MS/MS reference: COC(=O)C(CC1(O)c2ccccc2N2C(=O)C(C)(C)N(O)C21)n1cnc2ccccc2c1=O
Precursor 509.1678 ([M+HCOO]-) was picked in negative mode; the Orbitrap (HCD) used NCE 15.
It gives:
431.1343: 100, 145.0404: 60, 387.1440: 22, 171.0923: 12, 343.1541: 12, 241.0973: 11, 285.0865: 7, 203.0457: 7
